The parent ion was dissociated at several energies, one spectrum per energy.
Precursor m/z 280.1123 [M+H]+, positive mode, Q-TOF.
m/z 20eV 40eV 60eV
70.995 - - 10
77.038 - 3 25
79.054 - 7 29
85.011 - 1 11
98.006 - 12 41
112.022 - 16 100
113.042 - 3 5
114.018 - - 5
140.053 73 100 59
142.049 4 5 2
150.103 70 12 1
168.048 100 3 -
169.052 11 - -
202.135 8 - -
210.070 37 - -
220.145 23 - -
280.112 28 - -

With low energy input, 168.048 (C8H10NOS+) is the prominent product ion; with high energy input, 112.022 (C5H6NS+) is.
- For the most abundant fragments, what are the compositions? 210.070 C9H12N3OS+, 168.048 C8H10NOS+, 140.053 C7H10NS+, 112.022 C5H6NS+, 98.006 C4H4NS+
- Determine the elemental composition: C13H17N3O2S
- Structure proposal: C1CCc2c(sc(=O)n2Cc2noc(CCC)n2)C1
